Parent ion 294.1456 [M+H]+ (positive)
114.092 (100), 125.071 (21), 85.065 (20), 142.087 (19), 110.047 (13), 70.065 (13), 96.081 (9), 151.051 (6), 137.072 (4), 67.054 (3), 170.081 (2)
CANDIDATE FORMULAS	C15H15N7 (-1.9 ppm), C14H19N3O4 (+2.6 ppm), C8H20N7O3P (+6.1 ppm), C9H17F2N7O2 (-9.7 ppm); 21 CHNOPSFCl formulas within 10 ppm
FORMULA	C14H19N3O4
SMILES	COc1ccc(NC(=O)CN2CCCCC(O)C2=O)cn1
INSTRUMENT	Bruker timsTOF Pro 2
COLLISION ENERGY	40 eV
CCS	171.4
